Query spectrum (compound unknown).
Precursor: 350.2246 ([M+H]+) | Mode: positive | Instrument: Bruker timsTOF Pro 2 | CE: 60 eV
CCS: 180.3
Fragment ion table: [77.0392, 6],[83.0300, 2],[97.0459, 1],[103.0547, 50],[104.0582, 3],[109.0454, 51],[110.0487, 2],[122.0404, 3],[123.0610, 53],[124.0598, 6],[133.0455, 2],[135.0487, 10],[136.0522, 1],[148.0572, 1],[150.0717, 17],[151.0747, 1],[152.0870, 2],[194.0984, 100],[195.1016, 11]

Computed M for [M+H]+: 350.2246 - 1.0073 = 349.2173
For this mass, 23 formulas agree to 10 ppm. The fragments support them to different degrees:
C19H28FN3O2 +2.2 ppm, 98%
C24H28FN -9.3 ppm, 93%
C15H24FN9 +9.9 ppm, 62%
C19H28FN3O2 was retained as the molecular formula: +2.2 ppm, RDBE 7, best fragment agreement.
Explaining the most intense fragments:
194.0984 C11H13FNO+, loss of C8H16N2O
150.0717 C9H9FN+, loss of C10H20N2O2
135.0487 C8H6FN+, loss of C11H23N2O2
109.0454 C7H6F+, loss of C12H23N3O2; fluorobenzyl
Conclusion: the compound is CC(N)C1CCCN(C(=O)C(c2ccccc2F)N2CCOCC2)C1, formula C19H28FN3O2.
